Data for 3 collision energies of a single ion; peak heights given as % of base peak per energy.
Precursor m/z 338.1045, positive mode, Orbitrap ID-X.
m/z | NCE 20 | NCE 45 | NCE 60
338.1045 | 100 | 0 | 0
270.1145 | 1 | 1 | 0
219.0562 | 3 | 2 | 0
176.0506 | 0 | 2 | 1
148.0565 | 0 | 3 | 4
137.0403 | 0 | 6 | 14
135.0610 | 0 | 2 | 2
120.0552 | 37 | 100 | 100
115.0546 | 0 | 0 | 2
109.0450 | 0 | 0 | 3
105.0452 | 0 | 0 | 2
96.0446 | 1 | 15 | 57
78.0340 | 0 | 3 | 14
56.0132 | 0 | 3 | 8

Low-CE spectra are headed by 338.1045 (C17H13FN5O2+); high-CE spectra are headed by 120.0552 (C6H6N3+).
{"adduct": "[M+H]+", "formula": "C17H12FN5O2", "smiles": "Cc1ccc(-c2nnc(Cc3nc(-c4ccccn4)no3)o2)cc1F"}
